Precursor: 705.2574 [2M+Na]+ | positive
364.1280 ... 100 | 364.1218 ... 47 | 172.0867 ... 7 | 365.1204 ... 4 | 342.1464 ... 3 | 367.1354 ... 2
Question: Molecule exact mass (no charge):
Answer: 341.1351
Question: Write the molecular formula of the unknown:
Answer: C16H18F3N3O2
Question: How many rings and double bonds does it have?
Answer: 8
Question: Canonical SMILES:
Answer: O=C1CCCc2cc(NC3CCN(CC(F)(F)F)C3=O)ccc2N1
Question: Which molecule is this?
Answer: 7-{[2-oxo-1-(2,2,2-trifluoroethyl)pyrrolidin-3-yl]amino}-2,3,4,5-tetrahydro-1H-1-benzazepin-2-one
Question: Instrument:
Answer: Bruker timsTOF Pro 2
Question: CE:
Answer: 40 eV
Question: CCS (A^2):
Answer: 258.4
